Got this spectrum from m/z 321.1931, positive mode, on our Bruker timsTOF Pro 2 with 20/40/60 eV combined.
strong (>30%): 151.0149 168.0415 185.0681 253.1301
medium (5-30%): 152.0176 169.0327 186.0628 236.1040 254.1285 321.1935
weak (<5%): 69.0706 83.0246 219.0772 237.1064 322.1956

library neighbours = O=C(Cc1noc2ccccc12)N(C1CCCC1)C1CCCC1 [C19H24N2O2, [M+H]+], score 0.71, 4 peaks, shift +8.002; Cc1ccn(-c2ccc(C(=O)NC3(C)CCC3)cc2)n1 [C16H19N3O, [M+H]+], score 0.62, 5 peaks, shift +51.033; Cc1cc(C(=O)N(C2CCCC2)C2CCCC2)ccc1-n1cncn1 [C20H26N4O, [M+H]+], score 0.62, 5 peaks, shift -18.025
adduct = [M+H]+
formula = C16H24N4O3
fragments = 253.1301 C11H17N4O3+, 185.0681 C6H9N4O3+, 151.0149 C6H3N2O3+
smiles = Cn1nc(C(=O)NC2(C)CCC2)c(O)c1C(=O)NC1(C)CCC1
